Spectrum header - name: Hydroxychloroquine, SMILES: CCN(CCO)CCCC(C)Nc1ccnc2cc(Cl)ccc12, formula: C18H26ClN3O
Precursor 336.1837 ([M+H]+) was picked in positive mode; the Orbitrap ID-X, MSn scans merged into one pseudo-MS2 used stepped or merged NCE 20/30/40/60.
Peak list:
strong (>30%): 191.037 [C10H8ClN2+] 247.099 [C14H16ClN2+]
medium (5-30%): 102.091 [C5H12NO+] 129.057 [C9H7N+] 156.068 [C10H8N2+] 158.154 [C9H20NO+] 179.037 [C9H8ClN2+] 336.183 [C18H27ClN3O+]
